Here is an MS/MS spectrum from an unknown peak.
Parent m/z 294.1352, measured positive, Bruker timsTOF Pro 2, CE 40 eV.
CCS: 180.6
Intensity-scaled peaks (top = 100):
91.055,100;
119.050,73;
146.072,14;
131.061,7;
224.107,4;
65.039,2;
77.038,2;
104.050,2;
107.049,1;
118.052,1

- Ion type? [M+H]+
- Formula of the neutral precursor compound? C16H15N5O
- Enter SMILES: Cc1cccc(C(=O)Nc2cccc(-n3cnnn3)c2C)c1
